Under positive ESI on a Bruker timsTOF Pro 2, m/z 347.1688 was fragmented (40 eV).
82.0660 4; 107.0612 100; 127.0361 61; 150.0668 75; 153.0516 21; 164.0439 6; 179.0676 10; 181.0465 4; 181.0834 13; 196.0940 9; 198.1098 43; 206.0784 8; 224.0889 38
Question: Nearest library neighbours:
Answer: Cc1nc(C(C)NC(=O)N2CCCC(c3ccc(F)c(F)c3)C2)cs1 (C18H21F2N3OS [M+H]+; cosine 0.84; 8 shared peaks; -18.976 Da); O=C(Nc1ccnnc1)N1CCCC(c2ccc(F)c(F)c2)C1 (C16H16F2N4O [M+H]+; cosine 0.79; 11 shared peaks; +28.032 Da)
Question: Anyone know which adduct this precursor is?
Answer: [M+H]+
Question: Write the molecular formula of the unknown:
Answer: C18H20F2N4O
Question: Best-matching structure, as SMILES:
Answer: O=C(NCCc1cnccn1)N1CCCC(c2ccc(F)c(F)c2)C1
